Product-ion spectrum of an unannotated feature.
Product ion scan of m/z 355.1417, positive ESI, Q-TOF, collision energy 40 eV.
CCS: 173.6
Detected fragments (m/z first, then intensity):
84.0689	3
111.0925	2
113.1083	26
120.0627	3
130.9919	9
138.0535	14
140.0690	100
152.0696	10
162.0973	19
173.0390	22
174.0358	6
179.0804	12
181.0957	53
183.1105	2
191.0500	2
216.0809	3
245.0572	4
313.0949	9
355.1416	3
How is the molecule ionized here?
[M+H]+
Formula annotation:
C13H21F3N4O2S
Canonical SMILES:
CC(C)n1cnc(S(=O)(=O)N2CCN(C(C)C(F)(F)F)CC2)c1
Assigned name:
1-{[1-(propan-2-yl)-1H-imidazol-4-yl]sulfonyl}-4-(1,1,1-trifluoropropan-2-yl)piperazine
